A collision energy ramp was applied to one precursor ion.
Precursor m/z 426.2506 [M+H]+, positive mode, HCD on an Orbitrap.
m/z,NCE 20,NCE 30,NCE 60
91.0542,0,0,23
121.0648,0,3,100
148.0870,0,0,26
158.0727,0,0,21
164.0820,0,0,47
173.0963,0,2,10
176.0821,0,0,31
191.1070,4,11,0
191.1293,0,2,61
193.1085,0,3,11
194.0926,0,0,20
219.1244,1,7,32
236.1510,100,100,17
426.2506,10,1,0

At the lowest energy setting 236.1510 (C11H18N5O+) is the base peak; at the highest, 121.0648 (C8H9O+) is.
FRAGMENTS: 236.1510 C11H18N5O+, 219.1244 C11H15N4O+, 193.1085 C9H13N4O+, 191.1293 C10H15N4+, 191.1070 C12H15O2+, 176.0821 C9H10N3O+, 173.0963 C12H13O+, 164.0820 C8H10N3O+
FORMULA: C23H31N5O3
SMILES: COc1ccccc1CC(C)CC(=O)N1CCN(c2nnc(C)c(C)c2C(N)=O)CC1
